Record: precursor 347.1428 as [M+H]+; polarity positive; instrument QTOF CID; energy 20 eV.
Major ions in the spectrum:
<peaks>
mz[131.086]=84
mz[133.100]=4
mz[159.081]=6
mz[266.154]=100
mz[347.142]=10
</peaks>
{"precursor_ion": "C18H23N2O3S+", "formula": "C18H22N2O3S", "groups": "amide; sulfonamide; benzene ring", "smiles": "Cc1ccc(CC(C)C(=O)Nc2cccc(CS(N)(=O)=O)c2)cc1"}
